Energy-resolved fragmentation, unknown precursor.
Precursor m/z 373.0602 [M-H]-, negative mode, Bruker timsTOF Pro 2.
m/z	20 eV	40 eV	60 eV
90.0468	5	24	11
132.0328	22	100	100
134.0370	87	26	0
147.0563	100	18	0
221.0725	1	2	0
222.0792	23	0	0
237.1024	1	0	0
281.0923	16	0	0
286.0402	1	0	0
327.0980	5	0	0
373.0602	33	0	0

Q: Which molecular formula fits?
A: C16H14N4O5S
Q: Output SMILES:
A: c1(C(=O)O)cccc(CS(=O)(=O)c2nnnn2-c2ccc(OC)cc2)c1
Q: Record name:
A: 3-({[1-(4-methoxyphenyl)-1H-1,2,3,4-tetrazol-5-yl]sulfonyl}methyl)benzoic acid
